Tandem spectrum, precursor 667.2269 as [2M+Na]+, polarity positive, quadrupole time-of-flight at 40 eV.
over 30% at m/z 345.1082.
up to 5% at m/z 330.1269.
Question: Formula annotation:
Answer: C16H14N6O2
Question: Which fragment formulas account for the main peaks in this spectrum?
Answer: 345.1082 C16H14N6NaO2+
